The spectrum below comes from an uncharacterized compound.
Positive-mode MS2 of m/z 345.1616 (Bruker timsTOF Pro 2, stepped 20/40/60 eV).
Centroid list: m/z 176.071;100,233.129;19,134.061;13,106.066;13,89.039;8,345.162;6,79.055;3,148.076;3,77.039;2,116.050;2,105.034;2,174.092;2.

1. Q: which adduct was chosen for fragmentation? [M+H]+
2. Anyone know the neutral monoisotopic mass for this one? 344.1536
3. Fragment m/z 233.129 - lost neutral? C6H5FO
4. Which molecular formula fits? C19H21FN2O3
5. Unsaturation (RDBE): 10
6. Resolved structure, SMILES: CC(=O)NCc1ccc(C(=O)NCC(C)Oc2ccccc2F)cc1
